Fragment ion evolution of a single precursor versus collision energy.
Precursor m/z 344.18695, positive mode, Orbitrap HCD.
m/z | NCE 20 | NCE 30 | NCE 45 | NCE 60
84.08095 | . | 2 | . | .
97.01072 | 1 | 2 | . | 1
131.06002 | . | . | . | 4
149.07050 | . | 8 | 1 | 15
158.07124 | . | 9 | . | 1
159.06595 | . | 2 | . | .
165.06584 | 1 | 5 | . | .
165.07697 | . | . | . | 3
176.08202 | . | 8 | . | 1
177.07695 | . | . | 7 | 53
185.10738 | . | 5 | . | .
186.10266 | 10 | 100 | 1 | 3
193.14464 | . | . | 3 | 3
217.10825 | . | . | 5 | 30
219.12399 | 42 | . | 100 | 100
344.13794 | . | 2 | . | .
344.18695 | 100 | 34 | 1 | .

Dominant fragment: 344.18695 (C18H23FN5O+) at low energy, 219.12399 (C11H15N4O+) at high energy.
1. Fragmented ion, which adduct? [M+H]+
2. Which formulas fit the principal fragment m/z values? 219.12399 C11H15N4O+, 217.10825 C11H13N4O+, 177.07695 C8H9N4O+, 149.07050 C8H9N2O+
3. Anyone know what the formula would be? C18H22FN5O
4. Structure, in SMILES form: c1c(NC(=O)Nc2c(C)nc(N3CCCC3)nc2C)ccc(C)c1F
